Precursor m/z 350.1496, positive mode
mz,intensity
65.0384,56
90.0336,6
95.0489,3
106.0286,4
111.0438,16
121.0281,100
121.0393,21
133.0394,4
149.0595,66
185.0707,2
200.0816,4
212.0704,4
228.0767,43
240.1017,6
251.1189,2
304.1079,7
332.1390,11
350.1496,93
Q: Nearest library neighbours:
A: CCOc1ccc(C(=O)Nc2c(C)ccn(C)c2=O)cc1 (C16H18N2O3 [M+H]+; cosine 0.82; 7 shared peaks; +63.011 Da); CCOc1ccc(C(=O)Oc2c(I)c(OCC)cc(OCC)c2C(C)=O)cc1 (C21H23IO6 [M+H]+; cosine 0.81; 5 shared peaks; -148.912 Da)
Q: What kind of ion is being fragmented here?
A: [M+H]+
Q: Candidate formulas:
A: C20H19N3O3 (-0.9 ppm), C15H19F4N3O2 (+2.8 ppm), C17H20FN3O4 (-4.2 ppm); 29 CHNOPSFCl formulas within 5 ppm
Q: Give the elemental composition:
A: C20H19N3O3
Q: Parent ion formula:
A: C20H20N3O3+
Q: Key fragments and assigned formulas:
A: 149.0595 C9H9O2+, 121.0281 C7H5O2+, 65.0384 C5H5+
Q: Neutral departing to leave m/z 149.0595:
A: C11H11N3O
Q: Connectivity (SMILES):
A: c1cc(Oc2ccc(C)nn2)ccc1NC(=O)c1ccc(OCC)cc1
Q: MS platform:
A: Orbitrap ID-X, MSn scans merged into one pseudo-MS2
Q: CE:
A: NCE 20/30/40/60 merged
